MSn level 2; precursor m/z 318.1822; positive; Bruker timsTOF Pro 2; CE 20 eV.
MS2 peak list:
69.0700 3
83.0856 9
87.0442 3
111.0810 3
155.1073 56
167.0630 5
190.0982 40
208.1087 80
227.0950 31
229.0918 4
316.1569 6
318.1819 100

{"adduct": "[M+H]+", "precursor_ion": "C17H24N3O3+", "formula": "C17H23N3O3", "smiles": "C=C(C)CC(C)C(=O)Nc1cc(-c2ccoc2C)nn1CCO"}
